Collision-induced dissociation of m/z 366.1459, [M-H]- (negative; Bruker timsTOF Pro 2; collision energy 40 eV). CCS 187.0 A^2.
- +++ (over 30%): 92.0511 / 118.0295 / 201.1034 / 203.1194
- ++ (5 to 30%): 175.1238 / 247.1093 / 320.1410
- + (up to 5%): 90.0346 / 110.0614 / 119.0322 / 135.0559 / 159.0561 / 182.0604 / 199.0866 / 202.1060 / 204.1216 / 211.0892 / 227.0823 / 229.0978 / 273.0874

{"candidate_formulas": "C20H21N3O4 (-0.1 ppm), C18H26FN3S2 (-5.6 ppm), C8H18F5N9O2 (+7.7 ppm); 75 CHNOPSFCl formulas within 10 ppm", "formula": "C20H21N3O4", "precursor_ion": "C20H20N3O4-", "smiles": "O=C(Cc1cccnc1)Nc1cccc(C(=O)N2CCCCC2C(=O)O)c1", "name": "1-{3-[2-(pyridin-3-yl)acetamido]benzoyl}piperidine-2-carboxylic acid"}
